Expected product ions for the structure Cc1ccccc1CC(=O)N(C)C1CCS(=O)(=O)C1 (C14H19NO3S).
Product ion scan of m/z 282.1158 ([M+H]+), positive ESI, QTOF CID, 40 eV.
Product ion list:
<pre>
77.0390;6
79.0547;5
103.0548;8
105.0703;100
150.0586;5
202.1232;3
</pre>
